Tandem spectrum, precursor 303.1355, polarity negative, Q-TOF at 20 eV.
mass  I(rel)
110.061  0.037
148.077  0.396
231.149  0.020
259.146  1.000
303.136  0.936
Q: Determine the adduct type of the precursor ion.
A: [M-H]-
Q: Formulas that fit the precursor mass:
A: C16H20N2O4 (+1.5 ppm), C17H16N6 (-2.9 ppm), C14H17FN6O (-6.6 ppm), C7H19F3N8S (+7.3 ppm); 29 CHNOPSFCl formulas within 10 ppm
Q: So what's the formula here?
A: C16H20N2O4
Q: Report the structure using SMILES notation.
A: CN(C)C(=O)c1ccc(C(=O)NC2(C(=O)O)CCCC2)cc1
Q: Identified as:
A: 1-[4-(dimethylcarbamoyl)benzamido]cyclopentane-1-carboxylic acid
